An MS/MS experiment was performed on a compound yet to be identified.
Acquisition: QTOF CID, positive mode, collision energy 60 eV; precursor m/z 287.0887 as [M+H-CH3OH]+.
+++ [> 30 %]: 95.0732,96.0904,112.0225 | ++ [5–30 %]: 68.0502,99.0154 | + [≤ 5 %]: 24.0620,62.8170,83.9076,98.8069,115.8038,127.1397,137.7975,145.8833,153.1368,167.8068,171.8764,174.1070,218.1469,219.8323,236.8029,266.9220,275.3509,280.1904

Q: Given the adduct [M+H-CH3OH]+, what is the neutral mass? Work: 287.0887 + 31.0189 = 318.1076 Da.
Formula: C13H22N2O3S2, +1.4 ppm, RDBE 4 (one of 63 candidates at 10 ppm).
Product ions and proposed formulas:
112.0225 C5H6NS+, loss of C7H13NO2S
99.0154 C4H5NS+, loss of C8H14NO2S
95.0732 C6H9N+, loss of C6H10NO2S2
68.0502 C4H6N+, loss of C8H13NO2S2
Fragment-to-structure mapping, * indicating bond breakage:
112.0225 *c1cnc(CC)s1
99.0154 *Cc1ncc(*)s1
Assigned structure CCc1ncc(S(=O)(=O)N2CCCC(C)(OC)CC2)s1; molecular formula C13H22N2O3S2.
